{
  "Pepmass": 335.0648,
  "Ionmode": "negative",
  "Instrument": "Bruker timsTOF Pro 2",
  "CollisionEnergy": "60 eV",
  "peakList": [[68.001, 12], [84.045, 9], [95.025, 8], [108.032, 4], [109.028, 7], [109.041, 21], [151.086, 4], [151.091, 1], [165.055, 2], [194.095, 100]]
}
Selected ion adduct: [M-H]-. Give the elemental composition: C14H16N4O2S2. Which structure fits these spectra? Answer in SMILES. O=C1CCCN1C(CC)C(=O)Nc1nc(-c2ccsc2)ns1.
